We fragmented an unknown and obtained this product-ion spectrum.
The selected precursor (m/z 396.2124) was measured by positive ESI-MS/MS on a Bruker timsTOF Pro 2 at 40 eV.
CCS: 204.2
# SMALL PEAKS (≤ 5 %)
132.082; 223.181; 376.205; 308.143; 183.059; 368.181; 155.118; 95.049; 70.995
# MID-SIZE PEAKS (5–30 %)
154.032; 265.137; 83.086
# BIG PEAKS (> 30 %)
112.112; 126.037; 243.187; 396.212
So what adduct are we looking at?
[M+H]+
Q: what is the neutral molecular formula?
C20H30FN3O2S
What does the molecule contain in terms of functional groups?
amide; piperidine; thiazole
Annotated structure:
c1(CC)nc(CC(=O)N2CCC(NC(=O)C3(CF)CCC3)C(C)(C)C2)cs1
